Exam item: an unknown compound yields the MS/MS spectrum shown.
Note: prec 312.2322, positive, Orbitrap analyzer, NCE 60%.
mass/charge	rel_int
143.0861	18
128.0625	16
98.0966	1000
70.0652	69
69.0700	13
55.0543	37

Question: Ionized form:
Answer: [M+H]+
Question: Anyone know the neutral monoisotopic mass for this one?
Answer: 311.2249
Question: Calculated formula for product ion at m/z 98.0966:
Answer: C6H12N+
Question: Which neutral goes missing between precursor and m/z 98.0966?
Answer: C15H18O
Question: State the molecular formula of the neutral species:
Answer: C21H29NO
Question: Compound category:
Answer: Organic nitrogen compounds > Organonitrogen compounds > Amines
Question: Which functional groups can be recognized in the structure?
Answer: alcohol, tertiary amine, benzene ring, piperidine
Question: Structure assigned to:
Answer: biperiden
Question: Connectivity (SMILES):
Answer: OC(CCN1CCCCC1)(c1ccccc1)C1CC2C=CC1C2
